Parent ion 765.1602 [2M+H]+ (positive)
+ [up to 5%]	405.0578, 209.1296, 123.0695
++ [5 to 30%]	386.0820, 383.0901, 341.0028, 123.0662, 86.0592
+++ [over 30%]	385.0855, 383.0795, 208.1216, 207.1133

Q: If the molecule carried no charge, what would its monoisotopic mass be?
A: 382.0754
Q: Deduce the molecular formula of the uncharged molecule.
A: C17H19ClN2O4S
Q: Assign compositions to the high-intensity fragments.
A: 207.1133 C11H15N2O2+; 86.0592 C4H8NO+
Q: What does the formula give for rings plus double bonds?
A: 9
Q: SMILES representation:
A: CCNC(=O)COc1ccc(N(C)S(=O)(=O)c2ccc(Cl)cc2)cc1
Q: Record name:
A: N-ethyl-2-[4-(N-methyl-4-chlorobenzenesulfonamido)phenoxy]acetamide
Q: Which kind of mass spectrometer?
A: Bruker timsTOF Pro 2
Q: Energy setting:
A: 40 eV
